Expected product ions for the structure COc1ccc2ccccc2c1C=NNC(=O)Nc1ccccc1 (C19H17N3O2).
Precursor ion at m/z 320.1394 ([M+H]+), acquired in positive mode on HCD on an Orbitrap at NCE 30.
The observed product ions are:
peak	peak_mz	Rel. Int. %	assignment
1	94.0647	21	C6H8N+
2	157.0644	10	C11H9O+
3	159.0800	9	C11H11O+
4	169.0520	11	C11H7NO+
5	169.0757	24	C11H9N2+
6	184.0754	54	C12H10NO+
7	201.1019	79	C12H13N2O+
8	227.0813	100	C13H11N2O2+
